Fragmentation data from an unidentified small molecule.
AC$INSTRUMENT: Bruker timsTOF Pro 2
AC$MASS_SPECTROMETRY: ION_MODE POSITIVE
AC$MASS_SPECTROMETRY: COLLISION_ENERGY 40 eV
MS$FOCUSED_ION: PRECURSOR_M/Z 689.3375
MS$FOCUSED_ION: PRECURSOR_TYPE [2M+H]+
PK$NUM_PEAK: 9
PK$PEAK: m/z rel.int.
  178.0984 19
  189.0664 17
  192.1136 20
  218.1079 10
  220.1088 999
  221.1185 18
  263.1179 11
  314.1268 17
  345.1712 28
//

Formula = C18H21FN4O2
Smiles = c1(C)cc(F)cc(NC(=O)C2CCC(=O)N(C)C2c2cnn(C)c2)c1
